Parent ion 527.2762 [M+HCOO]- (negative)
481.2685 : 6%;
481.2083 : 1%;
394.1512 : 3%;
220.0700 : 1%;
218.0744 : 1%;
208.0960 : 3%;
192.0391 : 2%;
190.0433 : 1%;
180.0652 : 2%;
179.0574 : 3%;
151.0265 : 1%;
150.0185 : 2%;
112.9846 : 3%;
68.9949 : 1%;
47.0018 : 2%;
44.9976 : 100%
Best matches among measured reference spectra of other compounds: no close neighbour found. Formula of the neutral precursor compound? C28H38N2O5. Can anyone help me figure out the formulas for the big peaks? 481.2685 C28H37N2O5-. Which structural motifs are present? amide, benzene ring, piperidine. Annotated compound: 1-(3,5-dimethylbenzoyl)-N-[(3,4,5-triethoxyphenyl)methyl]piperidine-3-carboxamide. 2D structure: CCOc1cc(CNC(=O)C2CCCN(C(=O)c3cc(C)cc(C)c3)C2)cc(OCC)c1OCC. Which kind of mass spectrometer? Orbitrap ID-X. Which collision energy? NCE 15/20/60 merged.
